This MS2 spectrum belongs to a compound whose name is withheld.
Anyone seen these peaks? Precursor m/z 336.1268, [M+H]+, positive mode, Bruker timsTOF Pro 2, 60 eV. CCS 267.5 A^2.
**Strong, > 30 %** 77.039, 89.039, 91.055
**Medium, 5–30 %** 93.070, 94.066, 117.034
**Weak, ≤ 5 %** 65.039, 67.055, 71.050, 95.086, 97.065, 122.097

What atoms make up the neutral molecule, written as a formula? C17H21NO4S. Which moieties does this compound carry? methoxy; sulfonamide; benzene ring; furan. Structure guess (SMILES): COC1CC(N(C)S(=O)(=O)c2cccc3ccoc23)C12CCC2. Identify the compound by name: N-{3-methoxyspiro[3.3]heptan-1-yl}-N-methyl-1-benzofuran-7-sulfonamide.
